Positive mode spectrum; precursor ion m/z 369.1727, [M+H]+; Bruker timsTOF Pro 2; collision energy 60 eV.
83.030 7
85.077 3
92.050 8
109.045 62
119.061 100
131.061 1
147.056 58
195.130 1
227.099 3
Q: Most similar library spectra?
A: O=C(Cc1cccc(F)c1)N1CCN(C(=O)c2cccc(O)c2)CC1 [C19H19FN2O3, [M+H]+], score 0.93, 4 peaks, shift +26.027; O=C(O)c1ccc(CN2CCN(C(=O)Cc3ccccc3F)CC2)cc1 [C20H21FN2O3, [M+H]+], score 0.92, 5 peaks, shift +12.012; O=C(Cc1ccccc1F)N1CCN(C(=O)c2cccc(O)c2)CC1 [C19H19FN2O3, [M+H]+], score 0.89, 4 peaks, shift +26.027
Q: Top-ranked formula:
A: C20H21FN4O2
Q: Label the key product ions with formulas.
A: 147.056 C8H7N2O+, 119.061 C7H7N2+, 109.045 C7H6F+, 92.050 C6H6N+, 85.077 C4H9N2+
Q: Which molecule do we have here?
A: 1-(2-{4-[(3-fluorophenyl)methyl]piperazin-1-yl}-2-oxoethyl)-2,3-dihydro-1H-1,3-benzodiazol-2-one
Q: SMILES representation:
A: O=C(Cn1c(=O)[nH]c2ccccc21)N1CCN(Cc2cccc(F)c2)CC1
